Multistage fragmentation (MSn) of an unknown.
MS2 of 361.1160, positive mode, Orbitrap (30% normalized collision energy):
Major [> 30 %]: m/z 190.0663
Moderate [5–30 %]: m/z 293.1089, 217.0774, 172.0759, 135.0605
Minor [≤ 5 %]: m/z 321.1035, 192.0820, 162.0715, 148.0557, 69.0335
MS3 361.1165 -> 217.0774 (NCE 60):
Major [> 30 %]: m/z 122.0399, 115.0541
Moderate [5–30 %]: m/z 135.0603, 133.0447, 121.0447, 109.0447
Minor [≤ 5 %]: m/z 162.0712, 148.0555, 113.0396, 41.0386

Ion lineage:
C19H16F3N2O2+ -(C7H6F2O)-> C12H10FN2O+
Q: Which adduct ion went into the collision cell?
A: [M+H]+
Q: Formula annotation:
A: C19H15F3N2O2
Q: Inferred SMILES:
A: O=C(NCCc1coc(-c2ccc(F)cc2)n1)C(F)(F)c1ccccc1
Q: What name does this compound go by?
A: 2,2-difluoro-N-{2-[2-(4-fluorophenyl)-1,3-oxazol-4-yl]ethyl}-2-phenylacetamide
